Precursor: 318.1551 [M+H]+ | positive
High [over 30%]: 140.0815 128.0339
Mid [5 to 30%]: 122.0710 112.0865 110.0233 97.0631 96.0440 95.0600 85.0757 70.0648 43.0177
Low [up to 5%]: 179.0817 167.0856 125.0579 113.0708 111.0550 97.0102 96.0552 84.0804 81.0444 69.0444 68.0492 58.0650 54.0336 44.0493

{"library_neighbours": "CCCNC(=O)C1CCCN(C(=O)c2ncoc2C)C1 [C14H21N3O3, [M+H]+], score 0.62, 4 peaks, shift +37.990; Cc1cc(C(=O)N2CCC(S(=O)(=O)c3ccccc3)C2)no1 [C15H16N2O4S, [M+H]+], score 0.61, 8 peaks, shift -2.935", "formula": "C15H19N5O3", "precursor_ion": "C15H20N5O3+", "fragments": "140.0815 C6H10N3O+, 110.0233 C5H4NO2+, 97.0631 C4H7N3+", "diagnostic_ions": "70.0648 = pyrrolinium (proline/pyrrolidine immonium)", "smiles": "Cc1cc(C(=O)N2CCC(Oc3cncc(N(C)C)n3)C2)no1", "instrument": "Orbitrap ID-X", "collision_energy": "NCE 60"}
